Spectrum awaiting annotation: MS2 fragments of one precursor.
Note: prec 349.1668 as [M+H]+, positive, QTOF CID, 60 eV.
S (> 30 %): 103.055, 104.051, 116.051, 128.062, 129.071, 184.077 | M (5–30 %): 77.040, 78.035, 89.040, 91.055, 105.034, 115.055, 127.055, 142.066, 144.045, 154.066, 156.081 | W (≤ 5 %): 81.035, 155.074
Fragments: 184.077 C12H10NO+; 156.081 C11H10N+; 144.045 C9H6NO+; 142.066 C10H8N+; 116.051 C8H6N+; 104.051 C7H6N+; 89.040 C7H5+; 77.040 C6H5+
Formula: C20H20N4O2
Rdbe: 13
Groups: amide, benzene ring, alkyne
Smiles: C#CCCC1(CCNC(=O)c2nc(-c3ccccc3)oc2C2CC2)N=N1
